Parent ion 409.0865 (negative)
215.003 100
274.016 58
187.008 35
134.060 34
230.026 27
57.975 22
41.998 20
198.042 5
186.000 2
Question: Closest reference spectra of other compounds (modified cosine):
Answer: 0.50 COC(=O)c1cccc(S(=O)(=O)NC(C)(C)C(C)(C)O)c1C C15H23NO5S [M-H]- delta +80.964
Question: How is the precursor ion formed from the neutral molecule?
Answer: [M-H]-
Question: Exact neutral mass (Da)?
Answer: 410.0936
Question: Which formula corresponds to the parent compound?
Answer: C21H18N2O5S
Question: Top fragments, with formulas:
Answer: 41.998 CNO-
Question: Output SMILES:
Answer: COc1ccc(-c2ccc(C(=O)O)o2)c(NC(=S)NC(=O)c2ccccc2C)c1
Question: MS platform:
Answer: Orbitrap ID-X
Question: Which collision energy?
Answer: stepped or merged NCE 15/20/60
